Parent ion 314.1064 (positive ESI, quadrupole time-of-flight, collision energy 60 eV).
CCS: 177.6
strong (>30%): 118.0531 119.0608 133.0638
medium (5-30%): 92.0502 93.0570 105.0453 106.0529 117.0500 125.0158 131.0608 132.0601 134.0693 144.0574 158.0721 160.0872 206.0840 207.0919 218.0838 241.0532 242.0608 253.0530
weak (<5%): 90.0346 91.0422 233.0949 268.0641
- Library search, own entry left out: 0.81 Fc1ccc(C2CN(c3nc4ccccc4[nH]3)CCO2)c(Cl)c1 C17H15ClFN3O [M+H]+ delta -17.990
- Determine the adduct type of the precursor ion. [M+H]+
- What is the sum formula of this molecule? C17H16ClN3O
- MS2 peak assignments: 253.0530 C15H10ClN2+; 160.0872 C9H10N3+; 133.0638 C9H9O+; 119.0608 C7H7N2+; 118.0531 C7H6N2+
- Marker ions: 125.0158 = chlorobenzyl
- Double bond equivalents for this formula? 11
- Compound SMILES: Clc1ccc(C2CN(c3nc4ccccc4[nH]3)CCO2)cc1
